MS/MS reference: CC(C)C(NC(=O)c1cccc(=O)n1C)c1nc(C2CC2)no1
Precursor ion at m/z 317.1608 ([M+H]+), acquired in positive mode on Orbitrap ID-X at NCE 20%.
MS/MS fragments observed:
#m/z intensité attribution
108.044 53 C6H6NO+
136.039 231 C7H6NO2+
164.107 151
165.102 39 C9H13N2O+
207.113 383 C11H15N2O2+
317.160 1000 C16H21N4O3+
